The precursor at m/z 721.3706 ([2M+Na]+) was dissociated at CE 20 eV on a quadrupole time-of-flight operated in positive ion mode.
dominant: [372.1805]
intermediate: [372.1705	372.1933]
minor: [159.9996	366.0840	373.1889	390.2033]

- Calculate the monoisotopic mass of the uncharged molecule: 349.1903
- What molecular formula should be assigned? C20H23N5O
- What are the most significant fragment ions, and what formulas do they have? 372.1805 C20H23N5NaO+
